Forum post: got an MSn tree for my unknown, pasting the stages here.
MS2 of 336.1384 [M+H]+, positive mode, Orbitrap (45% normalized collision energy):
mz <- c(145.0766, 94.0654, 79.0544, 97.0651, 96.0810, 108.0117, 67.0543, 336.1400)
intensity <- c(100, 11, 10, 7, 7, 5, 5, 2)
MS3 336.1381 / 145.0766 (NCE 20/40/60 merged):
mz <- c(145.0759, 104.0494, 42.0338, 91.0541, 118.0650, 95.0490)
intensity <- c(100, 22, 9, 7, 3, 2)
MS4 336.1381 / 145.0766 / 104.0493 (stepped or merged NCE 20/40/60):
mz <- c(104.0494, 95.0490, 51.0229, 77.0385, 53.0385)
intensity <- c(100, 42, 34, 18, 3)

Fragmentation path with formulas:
C16H22N3O3S+, minus C7H13NO3S gives C9H9N2+, minus C2H3N gives C7H6N+
Candidate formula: C16H21N3O3S. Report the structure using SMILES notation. CS(=O)(=O)NC1CC(Cn2ccnc2-c2ccccc2)CC1O.
